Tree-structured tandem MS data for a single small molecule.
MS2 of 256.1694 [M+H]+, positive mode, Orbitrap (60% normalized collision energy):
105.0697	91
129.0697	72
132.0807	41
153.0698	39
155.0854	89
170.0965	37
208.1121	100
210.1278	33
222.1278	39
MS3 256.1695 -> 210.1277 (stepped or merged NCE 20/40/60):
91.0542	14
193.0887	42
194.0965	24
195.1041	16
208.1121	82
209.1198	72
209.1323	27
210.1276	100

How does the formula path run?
C17H22NO+ -(C2H6O)-> C15H16N+
Question: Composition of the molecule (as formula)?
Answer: C17H21NO
Question: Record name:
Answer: UNII-3I7Q54OZV9
Question: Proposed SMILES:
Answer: Cc1cccc(C#CC2(O)CCCC3NCCC32)c1
